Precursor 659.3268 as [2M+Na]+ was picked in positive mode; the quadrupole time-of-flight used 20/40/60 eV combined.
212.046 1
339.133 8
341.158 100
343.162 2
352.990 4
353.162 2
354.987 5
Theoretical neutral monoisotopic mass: 318.1692
Molecular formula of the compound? C16H22N4O3
Major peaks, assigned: 341.158 C16H22N4NaO3+
Connectivity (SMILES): CCC1CN(C(=O)Nc2cn(C)nc2-c2ccco2)CCCO1
